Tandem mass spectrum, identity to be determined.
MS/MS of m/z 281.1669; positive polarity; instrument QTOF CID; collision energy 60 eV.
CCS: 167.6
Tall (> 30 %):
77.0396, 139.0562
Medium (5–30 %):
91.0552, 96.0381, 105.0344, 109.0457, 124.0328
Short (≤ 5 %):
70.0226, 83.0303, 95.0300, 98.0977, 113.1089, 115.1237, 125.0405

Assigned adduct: [M+H]+. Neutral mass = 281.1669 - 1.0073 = 280.1596 Da.
formula_candidates=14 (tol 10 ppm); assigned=C15H21FN2O2; error=+3.3 ppm; rdbe=6
Identify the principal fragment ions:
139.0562 C8H8FO+, loss of C7H14N2O
124.0328 C7H5FO+, loss of C8H17N2O
109.0457 C7H6F+, loss of C8H16N2O2; fluorobenzyl
98.0977 C6H12N+, loss of C9H10FNO2
96.0381 C6H5F+, loss of C9H17N2O2
Pieces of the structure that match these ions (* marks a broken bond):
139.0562 *Cc1ccc(OC)c(F)c1
124.0328 *c1ccc(OC)c(F)c1
109.0457 *Cc1ccc(*)c(F)c1
98.0977 *CC(C)NC(C)C*
The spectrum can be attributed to 1-(3,5-dimethylpiperazin-1-yl)-2-(3-fluoro-4-methoxyphenyl)ethan-1-one, C15H21FN2O2, COc1ccc(CC(=O)N2CC(C)NC(C)C2)cc1F.
